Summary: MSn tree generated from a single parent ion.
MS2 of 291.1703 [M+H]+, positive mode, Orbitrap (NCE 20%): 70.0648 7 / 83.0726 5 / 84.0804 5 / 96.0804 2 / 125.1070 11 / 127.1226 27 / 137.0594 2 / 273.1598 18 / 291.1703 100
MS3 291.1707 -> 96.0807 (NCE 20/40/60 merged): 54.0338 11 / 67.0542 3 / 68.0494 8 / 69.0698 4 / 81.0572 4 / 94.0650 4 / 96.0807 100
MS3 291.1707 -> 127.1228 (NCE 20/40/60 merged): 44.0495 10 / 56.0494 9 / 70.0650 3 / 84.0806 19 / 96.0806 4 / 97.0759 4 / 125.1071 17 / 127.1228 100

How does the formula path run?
C16H23N2O3+ -(C10H13NO3)-> C6H10N+
C16H23N2O3+ -(C9H8O3)-> C7H15N2+
State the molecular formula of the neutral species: C16H22N2O3. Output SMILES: COc1ccc(OCC(=O)N2CCN3CCCC3C2)cc1.
